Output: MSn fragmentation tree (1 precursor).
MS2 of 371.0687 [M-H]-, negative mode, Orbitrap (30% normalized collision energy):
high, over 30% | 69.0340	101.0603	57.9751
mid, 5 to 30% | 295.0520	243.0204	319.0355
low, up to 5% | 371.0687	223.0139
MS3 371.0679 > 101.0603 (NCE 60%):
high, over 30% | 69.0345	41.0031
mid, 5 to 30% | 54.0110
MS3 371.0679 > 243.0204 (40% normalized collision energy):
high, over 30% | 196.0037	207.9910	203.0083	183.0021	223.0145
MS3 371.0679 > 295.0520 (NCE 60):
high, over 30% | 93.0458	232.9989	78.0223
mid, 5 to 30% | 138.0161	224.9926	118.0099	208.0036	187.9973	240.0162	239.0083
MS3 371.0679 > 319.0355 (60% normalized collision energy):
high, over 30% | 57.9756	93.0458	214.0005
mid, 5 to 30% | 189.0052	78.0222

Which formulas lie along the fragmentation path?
C16H14F3N2O3S- -(C11H5F3N2OS)-> C5H9O2-
C16H14F3N2O3S- -(C2H4O3)-> C14H10F3N2S-
C16H14F3N2O3S- -(CH5FO)-> C15H9F2N2O2S-
FORMULA	C16H15F3N2O3S
SMILES	CCC(C(=O)Nc1nc(-c2c(F)cc(F)cc2F)c(C)s1)C(=O)OC
